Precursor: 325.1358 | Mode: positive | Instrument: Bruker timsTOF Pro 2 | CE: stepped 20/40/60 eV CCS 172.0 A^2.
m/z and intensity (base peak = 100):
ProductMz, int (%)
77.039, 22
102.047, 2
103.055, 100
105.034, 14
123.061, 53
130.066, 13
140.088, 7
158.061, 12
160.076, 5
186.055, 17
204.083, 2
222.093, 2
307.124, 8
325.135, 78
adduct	[M+H]+
formula	C19H17FN2O2
groups	amide; benzene ring; aryl fluoride
smiles	O=C(Cc1coc(-c2ccccc2)n1)NCCc1cccc(F)c1
